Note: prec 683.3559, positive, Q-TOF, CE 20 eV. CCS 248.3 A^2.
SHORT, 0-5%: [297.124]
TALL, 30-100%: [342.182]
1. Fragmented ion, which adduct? [2M+H]+
2. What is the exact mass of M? 341.1739
3. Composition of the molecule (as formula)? C19H23N3O3
4. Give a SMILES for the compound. O1COc2ccc(CNC(=O)NCc3ccc(CN(C)C)cc3)cc21
